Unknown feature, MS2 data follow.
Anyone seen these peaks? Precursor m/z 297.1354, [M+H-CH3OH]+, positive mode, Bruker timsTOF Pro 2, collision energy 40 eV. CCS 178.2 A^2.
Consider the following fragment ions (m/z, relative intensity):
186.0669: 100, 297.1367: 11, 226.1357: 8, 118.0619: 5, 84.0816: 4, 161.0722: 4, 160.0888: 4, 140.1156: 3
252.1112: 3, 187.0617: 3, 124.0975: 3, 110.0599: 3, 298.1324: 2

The [M+H-CH3OH]+ assignment implies a neutral mass of 297.1354 + 31.0189 = 328.1543 Da.
Exam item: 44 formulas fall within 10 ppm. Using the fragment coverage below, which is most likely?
C17H20N4O3 +2.4 ppm, 92%
C9H24N6O5S +4.4 ppm, 87%
C12H18F2N8O -8.6 ppm, 86%
The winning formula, C17H20N4O3, shows a +2.4 ppm deviation and RDBE 10.
Subformula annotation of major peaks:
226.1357 C14H16N3+, loss of C2HNO2
186.0669 C10H8N3O+, loss of C6H9NO
161.0722 C9H9N2O+, loss of C7H8N2O
160.0888 C9H10N3+, loss of C7H7NO2
84.0816 C5H10N+, loss of C11H7N3O2
Bond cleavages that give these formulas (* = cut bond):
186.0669 *C(=O)Nc1ccc(-c2ncc[nH]2)cc1
160.0888 *Nc1ccc(-c2ncc[nH]2)cc1
84.0816 *NC1(*)CCCC1
Output: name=methyl N-(1-{[4-(1H-imidazol-2-yl)phenyl]carbamoyl}cyclopentyl)carbamate; formula=C17H20N4O3; smiles=COC(=O)NC1(C(=O)Nc2ccc(-c3ncc[nH]3)cc2)CCCC1
